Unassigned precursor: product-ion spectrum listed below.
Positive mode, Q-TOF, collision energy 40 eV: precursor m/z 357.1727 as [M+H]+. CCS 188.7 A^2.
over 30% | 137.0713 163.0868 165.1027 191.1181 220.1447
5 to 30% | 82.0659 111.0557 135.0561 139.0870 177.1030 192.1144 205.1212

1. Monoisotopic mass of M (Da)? 356.1649
2. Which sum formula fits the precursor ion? C19H22FN4O2+
3. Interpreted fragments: 220.1447 C12H18N3O+, 191.1181 C11H15N2O+, 165.1027 C9H13N2O+, 163.0868 C9H11N2O+, 137.0713 C7H9N2O+
4. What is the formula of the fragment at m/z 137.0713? C7H9N2O+
5. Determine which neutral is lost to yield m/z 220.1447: C7H4FNO
6. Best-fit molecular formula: C19H21FN4O2
7. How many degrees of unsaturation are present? 11
8. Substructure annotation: tertiary amine; benzene ring; pyridine; piperazine; aryl fluoride
9. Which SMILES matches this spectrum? CCOc1cccc(N2CCN(Cc3nc4cc(F)ccc4o3)CC2)n1
